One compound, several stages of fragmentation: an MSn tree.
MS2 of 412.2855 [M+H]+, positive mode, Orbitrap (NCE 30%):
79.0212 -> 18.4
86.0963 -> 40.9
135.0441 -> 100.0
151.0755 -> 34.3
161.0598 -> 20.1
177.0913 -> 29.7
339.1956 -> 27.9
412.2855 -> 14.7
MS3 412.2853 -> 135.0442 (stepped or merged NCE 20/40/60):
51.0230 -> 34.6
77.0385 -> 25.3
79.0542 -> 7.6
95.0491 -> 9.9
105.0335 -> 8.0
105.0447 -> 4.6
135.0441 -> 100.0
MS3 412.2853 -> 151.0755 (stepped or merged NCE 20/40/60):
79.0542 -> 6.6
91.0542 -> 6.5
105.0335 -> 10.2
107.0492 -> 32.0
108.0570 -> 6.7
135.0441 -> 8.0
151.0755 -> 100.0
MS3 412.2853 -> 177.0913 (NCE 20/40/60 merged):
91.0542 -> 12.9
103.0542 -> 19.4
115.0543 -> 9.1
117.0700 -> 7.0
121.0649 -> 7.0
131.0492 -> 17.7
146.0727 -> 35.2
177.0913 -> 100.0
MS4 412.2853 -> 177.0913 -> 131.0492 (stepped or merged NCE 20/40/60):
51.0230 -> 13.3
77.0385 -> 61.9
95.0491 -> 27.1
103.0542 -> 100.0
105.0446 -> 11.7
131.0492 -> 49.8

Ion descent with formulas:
C26H38NO3+ -(C18H31NO)-> C8H7O2+
C26H38NO3+ -(C15H25NO)-> C11H13O2+ -(C2H6O)-> C9H7O+
Formula: C26H37NO3
Class: Organoheterocyclic compounds > Benzodioxoles
Smiles: CC(C)CNC(=O)C=CC=CCCCCCCCCC=Cc1ccc2c(c1)OCO2
Name: Brachystamide b
Main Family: Piperaceae
